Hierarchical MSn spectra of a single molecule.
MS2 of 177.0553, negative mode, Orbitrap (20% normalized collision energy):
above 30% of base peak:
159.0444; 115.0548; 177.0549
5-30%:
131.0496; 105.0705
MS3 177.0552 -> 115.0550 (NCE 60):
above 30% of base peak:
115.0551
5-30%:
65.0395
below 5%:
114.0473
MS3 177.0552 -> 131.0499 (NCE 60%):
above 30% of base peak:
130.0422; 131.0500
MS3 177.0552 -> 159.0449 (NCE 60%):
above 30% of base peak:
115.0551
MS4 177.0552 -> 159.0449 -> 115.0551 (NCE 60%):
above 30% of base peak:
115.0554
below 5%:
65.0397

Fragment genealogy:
C10H9O3- -(CH2O3)-> C9H7-
C10H9O3- -(CH2O2)-> C9H7O-
C10H9O3- -(H2O)-> C10H7O2- -(CO2)-> C9H7-
What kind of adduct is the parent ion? [M-H]-. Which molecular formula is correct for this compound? C10H10O3. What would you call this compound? 2-hydroxy-2,3-dihydro-1H-indene-2-carboxylic acid. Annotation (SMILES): O=C(O)C1(O)Cc2ccccc2C1.
